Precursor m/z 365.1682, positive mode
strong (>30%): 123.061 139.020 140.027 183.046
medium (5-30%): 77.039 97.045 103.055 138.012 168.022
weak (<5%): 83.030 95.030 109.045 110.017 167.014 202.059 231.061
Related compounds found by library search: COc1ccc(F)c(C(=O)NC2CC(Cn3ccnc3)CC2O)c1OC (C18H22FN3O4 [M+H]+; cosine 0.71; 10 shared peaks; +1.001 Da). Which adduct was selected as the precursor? [M+H]+. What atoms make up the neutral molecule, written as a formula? C19H22F2N2O3. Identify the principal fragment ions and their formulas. 183.046 C9H8FO3+, 167.014 C8H4FO3+, 140.027 C7H5FO2+, 138.012 C7H3FO2+, 123.061 C8H8F+, 103.055 C8H7+, 97.045 C6H6F+, 77.039 C6H5+. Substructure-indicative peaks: 77.039 = phenyl. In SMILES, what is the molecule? COc1ccc(F)c(C(=O)NCc2ccc(F)c(CN(C)C)c2)c1OC. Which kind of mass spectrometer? Bruker timsTOF Pro 2. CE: 60 eV. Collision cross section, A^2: 177.8.
